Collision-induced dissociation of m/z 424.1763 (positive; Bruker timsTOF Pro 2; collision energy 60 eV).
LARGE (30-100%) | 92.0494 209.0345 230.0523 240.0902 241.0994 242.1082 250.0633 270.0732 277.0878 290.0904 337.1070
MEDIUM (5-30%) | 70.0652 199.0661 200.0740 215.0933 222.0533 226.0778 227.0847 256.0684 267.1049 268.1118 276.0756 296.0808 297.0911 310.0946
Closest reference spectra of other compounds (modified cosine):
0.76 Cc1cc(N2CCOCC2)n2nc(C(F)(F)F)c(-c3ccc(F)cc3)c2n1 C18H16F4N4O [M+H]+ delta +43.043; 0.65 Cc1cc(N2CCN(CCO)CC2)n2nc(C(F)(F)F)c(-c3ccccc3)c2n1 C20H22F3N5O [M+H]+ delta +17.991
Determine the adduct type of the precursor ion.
[M+H]+
Formula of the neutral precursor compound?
C20H21F4N5O
Give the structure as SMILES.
Cc1cc(N2CCN(CCO)CC2)n2nc(C(F)(F)F)c(-c3ccc(F)cc3)c2n1
